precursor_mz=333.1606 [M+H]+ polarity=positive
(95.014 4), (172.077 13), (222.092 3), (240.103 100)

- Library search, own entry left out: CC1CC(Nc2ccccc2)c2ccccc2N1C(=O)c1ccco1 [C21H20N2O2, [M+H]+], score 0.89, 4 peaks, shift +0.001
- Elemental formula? C21H20N2O2
- Fragment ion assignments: 240.103 C15H14NO2+, 172.077 C11H10NO+, 95.014 C5H3O2+
- Deduced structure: CC1CC(N(C(=O)c2ccco2)c2ccccc2)c2ccccc2N1
- Instrument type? Bruker timsTOF Pro 2
- Energy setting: 20 eV
- Collision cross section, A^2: 256.9
